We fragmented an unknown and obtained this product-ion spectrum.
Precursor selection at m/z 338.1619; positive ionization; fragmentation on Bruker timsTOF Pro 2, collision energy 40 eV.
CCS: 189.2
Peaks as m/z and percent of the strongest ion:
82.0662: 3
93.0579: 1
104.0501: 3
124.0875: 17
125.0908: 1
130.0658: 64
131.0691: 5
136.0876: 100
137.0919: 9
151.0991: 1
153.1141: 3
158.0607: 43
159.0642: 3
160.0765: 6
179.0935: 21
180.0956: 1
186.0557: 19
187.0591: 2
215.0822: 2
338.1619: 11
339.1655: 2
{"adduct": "[M+H]+", "formula": "C18H19N5O2", "smiles": "C1CCn2c(nnc2CNC(=O)c2oc(-c3ccccc3)nc2C)C1", "name": "4-methyl-2-phenyl-N-({5H,6H,7H,8H-[1,2,4]triazolo[4,3-a]pyridin-3-yl}methyl)-1,3-oxazole-5-carboxamide"}
